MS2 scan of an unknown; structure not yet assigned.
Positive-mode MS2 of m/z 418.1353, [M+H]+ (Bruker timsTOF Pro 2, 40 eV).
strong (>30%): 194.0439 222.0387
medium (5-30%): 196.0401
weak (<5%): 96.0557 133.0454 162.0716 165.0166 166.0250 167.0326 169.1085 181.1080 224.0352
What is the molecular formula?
C19H20FN5O3S
SMILES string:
Cc1sc(=O)n(CC(=O)Nc2ccn(CC(=O)N(C)C)n2)c1-c1ccc(F)cc1
